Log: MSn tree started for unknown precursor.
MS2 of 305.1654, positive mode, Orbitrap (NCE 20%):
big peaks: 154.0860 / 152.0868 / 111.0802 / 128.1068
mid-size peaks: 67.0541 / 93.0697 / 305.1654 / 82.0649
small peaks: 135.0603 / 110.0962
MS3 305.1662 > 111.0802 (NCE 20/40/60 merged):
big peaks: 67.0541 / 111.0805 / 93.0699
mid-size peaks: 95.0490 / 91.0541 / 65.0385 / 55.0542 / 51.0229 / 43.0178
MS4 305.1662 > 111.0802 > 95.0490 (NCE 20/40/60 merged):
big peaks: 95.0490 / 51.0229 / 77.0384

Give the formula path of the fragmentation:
C17H22FN2O2+ -(C10H11FN2O)-> C7H11O+ -(CH4)-> C6H7O+
What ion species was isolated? [M+H]+
Candidate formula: C17H21FN2O2
Identify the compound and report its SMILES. O=C(NC1CC1c1cccc(F)c1)N1C2CCC1C(CO)C2
